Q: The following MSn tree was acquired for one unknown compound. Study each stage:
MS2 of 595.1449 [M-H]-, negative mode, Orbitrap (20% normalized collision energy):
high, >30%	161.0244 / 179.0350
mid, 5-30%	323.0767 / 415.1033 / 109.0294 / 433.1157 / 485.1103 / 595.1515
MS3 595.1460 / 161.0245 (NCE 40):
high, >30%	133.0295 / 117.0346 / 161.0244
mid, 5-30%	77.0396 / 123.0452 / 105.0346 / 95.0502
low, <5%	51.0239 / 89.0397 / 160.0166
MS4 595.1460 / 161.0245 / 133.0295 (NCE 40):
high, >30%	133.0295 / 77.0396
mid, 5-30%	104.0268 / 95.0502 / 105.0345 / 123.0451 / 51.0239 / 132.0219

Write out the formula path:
C30H27O13-, minus C21H22O10 gives C9H5O3-, minus CO gives C8H5O2-
Identify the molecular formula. C30H28O13. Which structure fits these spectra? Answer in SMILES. O=C1C=CC(O)(C=CC(=O)OCC2OC(Oc3ccc(O)cc3)C(O)C(OC(=O)C=CC3(O)C=CC(=O)C=C3)C2O)C=C1.
